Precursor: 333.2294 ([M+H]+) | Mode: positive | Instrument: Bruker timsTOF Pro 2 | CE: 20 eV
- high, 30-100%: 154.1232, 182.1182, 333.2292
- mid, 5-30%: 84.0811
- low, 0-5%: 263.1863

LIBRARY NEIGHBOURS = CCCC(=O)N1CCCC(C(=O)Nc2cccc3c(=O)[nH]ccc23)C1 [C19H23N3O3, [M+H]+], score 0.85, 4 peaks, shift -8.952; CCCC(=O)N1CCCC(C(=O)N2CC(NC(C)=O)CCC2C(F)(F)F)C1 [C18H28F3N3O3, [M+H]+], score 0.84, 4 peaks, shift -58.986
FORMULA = C18H28N4O2
RDBE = 7
GROUPS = amide; pyridine; piperidine
SMILES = CCCC(=O)N1CCCCC1C(=O)NCc1ccnc(N(C)C)c1
